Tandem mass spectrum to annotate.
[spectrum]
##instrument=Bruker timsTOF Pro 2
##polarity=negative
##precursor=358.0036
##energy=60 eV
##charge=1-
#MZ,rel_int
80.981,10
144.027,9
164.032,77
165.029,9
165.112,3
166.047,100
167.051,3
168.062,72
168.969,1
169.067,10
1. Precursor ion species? [M-H]-
2. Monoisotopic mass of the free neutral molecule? 359.0098
3. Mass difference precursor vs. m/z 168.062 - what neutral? C5H2O4S2
4. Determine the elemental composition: C14H11F2NO4S2
5. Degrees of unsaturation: 9
6. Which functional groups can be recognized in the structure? carboxylic acid; aniline nitrogen; sulfonamide; benzene ring; thiophene; aryl fluoride
7. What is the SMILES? s1cc(C(=O)O)cc1S(=O)(=O)N1CCCc2cc(F)c(F)cc21
